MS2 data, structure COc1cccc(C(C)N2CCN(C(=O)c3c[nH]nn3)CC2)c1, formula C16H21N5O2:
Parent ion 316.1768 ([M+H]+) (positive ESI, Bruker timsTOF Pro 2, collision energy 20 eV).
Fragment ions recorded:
m/z 85.0770 / 16 [C4H9N2+]; 105.0711 / 3 [C8H9+]; 135.0811 / 100 [C9H11O+]; 137.0717 / 3 [C7H9N2O+]; 139.0622 / 4 [C5H7N4O+]; 182.1043 / 78 [C7H12N5O+]; 316.1778 / 7 [C16H22N5O2+]
CCS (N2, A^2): 180.5
